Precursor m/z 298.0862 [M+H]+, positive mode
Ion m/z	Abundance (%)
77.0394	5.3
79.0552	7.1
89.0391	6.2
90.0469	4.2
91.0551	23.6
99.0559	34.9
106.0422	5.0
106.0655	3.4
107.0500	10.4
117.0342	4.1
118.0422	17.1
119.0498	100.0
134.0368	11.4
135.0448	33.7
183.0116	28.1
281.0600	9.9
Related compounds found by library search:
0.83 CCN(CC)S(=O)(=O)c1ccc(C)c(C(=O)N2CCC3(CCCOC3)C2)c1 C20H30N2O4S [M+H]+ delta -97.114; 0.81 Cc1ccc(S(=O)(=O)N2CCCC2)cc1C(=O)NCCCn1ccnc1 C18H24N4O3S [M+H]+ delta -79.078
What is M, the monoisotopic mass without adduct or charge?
297.0783
Give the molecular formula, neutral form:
C12H15N3O4S
Which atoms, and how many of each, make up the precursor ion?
C12H16N3O4S+
Main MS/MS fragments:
281.0600 C12H13N2O4S+, 183.0116 C8H7O3S+, 119.0498 C8H7O+, 99.0559 C4H7N2O+, 91.0551 C7H7+
Indicative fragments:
77.0394 = phenyl
Ring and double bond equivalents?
7
Substructures:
amide; lactam; sulfonamide; benzene ring; piperazine
Report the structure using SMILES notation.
Cc1ccc(S(=O)(=O)N2CCNC(=O)C2)cc1C(N)=O
MS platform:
Bruker timsTOF Pro 2
CE:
40 eV
CCS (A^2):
159.3
